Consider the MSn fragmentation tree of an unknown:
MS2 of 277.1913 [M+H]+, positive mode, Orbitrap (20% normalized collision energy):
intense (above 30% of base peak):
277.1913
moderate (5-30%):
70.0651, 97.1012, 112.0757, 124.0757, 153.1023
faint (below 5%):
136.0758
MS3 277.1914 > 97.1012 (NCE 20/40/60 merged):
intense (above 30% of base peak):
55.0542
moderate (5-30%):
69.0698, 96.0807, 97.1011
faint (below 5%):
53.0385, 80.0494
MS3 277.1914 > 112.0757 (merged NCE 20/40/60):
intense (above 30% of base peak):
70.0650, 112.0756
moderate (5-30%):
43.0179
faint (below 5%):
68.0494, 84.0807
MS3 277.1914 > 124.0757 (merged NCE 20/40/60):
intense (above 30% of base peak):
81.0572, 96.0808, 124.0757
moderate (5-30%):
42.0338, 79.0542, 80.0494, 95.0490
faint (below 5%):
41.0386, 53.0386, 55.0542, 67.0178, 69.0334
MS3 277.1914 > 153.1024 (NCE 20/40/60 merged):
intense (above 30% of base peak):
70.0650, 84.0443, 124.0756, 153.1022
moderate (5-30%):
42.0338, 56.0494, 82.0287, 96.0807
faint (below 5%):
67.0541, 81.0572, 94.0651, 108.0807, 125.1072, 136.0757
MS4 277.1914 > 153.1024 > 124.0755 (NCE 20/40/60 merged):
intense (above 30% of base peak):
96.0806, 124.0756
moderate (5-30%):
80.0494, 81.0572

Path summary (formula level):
C16H25N2O2+ -(C9H12N2O2)-> C7H13+
C16H25N2O2+ -(C10H15NO)-> C6H10NO+
C16H25N2O2+ -(C9H15NO)-> C7H10NO+
C16H25N2O2+ -(C8H12O)-> C8H13N2O+ -(CH3N)-> C7H10NO+
1. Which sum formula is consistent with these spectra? C16H24N2O2
2. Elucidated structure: Cc1cc(C2CCCN2C(=O)C2CCCCCC2)on1
